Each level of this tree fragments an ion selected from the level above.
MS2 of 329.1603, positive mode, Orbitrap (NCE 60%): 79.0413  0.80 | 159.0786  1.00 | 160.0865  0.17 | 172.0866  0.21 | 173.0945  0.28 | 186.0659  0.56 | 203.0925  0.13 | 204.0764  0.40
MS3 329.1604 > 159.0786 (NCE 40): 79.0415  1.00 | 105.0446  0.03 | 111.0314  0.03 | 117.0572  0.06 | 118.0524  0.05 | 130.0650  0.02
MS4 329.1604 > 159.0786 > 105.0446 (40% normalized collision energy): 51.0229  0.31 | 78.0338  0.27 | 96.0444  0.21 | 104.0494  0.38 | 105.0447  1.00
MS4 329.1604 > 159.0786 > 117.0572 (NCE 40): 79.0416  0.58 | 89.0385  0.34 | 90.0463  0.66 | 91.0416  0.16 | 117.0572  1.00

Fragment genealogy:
C17H21N4O3+ -(C8H12NO3)-> C9H9N3+ -(CH2N2)-> C8H7N+
Ionized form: [M+H]+. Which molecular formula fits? C17H20N4O3. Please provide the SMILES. Cn1nc(-c2ccncc2)cc1C(=O)N1CCCCC1CC(=O)O.
